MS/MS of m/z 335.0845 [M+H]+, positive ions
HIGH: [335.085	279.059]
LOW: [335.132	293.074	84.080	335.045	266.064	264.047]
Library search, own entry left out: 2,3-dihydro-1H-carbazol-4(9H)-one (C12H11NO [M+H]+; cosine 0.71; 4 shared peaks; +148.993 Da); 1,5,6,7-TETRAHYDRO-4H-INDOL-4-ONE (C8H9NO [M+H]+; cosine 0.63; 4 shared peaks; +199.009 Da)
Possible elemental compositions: C9H18ClF2N4O3P (-0.3 ppm), C11H10N8O5 (-0.6 ppm), C11H18N4O4S2 (+0.8 ppm), C19H14N2O2S (-1.1 ppm), C10H20ClFN2O5S (+2.0 ppm); 50 CHNOPSFCl formulas within 5 ppm
Formula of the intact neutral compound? C19H14N2O2S
Which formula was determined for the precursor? C19H15N2O2S+
Annotation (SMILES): c1(OCC(C)=O)nc(-c2ccccc2)cc(-c2cccs2)c1C#N
MS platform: Orbitrap ID-X
Which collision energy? NCE 20%
